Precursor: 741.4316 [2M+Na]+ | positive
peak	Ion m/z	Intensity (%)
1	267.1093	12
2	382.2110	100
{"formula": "C20H29N3O3", "fragments": "382.2110 C20H29N3NaO3+", "instrument": "Bruker timsTOF Pro 2", "collision_energy": "60 eV", "ccs": "263.2"}
